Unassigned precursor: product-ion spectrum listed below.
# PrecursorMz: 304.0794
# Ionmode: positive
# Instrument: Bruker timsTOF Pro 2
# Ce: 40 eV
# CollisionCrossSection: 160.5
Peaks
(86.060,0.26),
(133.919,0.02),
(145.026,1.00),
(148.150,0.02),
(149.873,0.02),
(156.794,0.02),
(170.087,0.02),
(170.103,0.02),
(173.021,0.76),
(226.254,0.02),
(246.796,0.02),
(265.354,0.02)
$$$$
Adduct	[M+H]+
Formula	C13H12F3NO4
Smiles	C(=O)(c1cccc(C(F)(F)F)c1)N1CCOCC1C(=O)O
